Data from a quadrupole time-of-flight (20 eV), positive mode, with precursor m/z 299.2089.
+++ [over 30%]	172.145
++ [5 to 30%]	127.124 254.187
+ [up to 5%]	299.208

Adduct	[M+H]+
Formula	C14H26N4O3
Fragments	254.187 C13H24N3O2+; 172.145 C8H18N3O+; 127.124 C7H15N2+
Neutral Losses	CH3NO (formamide (or NH3 + CO)) to 254.187
Name	4-(1-carbamoyl-1-methylethyl)-N-[(oxolan-2-yl)methyl]piperazine-1-carboxamide
Smiles	CC(C)(C(N)=O)N1CCN(C(=O)NCC2CCCO2)CC1
